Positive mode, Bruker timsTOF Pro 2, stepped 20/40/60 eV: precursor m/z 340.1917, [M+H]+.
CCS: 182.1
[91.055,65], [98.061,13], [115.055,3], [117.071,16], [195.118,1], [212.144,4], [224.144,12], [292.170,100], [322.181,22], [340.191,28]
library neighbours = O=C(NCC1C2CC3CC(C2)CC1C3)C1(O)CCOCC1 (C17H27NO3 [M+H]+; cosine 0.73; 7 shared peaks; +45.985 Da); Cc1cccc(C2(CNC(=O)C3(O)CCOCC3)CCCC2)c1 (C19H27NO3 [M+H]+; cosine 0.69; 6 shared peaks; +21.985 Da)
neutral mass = 339.1834
formula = C21H25NO3
smiles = C1(O)(C(=O)NCC(Cc2ccccc2)c2ccccc2)CCOCC1
